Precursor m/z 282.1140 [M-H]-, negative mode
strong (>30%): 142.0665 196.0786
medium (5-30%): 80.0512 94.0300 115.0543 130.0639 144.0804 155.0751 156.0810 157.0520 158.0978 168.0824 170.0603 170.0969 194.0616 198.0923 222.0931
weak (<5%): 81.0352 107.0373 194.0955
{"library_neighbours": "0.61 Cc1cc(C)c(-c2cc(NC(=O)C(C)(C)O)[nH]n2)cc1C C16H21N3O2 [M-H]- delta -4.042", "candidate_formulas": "C17H17NO3 (+1.5 ppm), C7H18FN7O2S (-4.9 ppm), C12H26ClNS2 (+6.2 ppm), C11H19F2NO5 (-6.5 ppm); 25 CHNOPSFCl formulas within 10 ppm", "formula": "C17H17NO3", "fragments": "198.0923 C13H12NO-, 196.0786 C13H10NO-, 170.0603 C11H8NO-, 156.0810 C11H10N-, 142.0665 C10H8N-", "smiles": "O=C(O)c1coc(CN2CC3CC2(c2ccccc2)C3)c1", "instrument": "Bruker timsTOF Pro 2", "collision_energy": "40 eV", "ccs": "176.9"}
